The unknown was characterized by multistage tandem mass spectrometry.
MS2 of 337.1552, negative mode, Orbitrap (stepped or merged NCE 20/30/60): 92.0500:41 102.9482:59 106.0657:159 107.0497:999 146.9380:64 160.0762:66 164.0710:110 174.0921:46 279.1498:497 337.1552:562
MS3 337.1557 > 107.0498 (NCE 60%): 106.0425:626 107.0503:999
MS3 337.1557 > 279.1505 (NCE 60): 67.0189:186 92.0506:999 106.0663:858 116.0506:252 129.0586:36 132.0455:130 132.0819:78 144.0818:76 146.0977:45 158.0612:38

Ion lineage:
C20H21N2O3- -(C13H14N2O2)-> C7H7O-
C20H21N2O3- -(C2H2O2)-> C18H19N2O-
{"adduct": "[M-H]-", "formula": "C20H22N2O3", "smiles": "Cc1ccccc1OCC(=O)NCC1CC(=O)N(c2ccccc2)C1"}
